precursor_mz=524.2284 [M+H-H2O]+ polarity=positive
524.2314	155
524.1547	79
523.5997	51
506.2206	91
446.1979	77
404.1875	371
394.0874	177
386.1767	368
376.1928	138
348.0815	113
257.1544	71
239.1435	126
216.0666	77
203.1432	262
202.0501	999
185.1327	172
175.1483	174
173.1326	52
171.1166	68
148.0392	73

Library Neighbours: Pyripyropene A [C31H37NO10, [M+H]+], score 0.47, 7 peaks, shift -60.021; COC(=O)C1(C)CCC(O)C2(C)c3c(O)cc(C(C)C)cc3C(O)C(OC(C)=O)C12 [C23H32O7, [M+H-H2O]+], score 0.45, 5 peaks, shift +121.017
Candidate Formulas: C29H35NO9 (+0.9 ppm), C15H38ClFN9O7P (+2.3 ppm), C25H35Cl2F2N7 (+3.3 ppm); 177 CHNOPSFCl formulas within 5 ppm
Formula: C29H35NO9
Class: Steroids and steroid derivatives / Steroid lactones
Smiles: O=C(C)OCC1(C)C(OC(C)=O)CCC2(C)C1CC(O)C1(C)Oc3cc(-c4cccnc4)oc(=O)c3C(O)C21
Name: 7-deacetylpyripyropene A
Main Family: Trichocomaceae
Instrument: Orbitrap ID-X
Collision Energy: 20% (normalized)
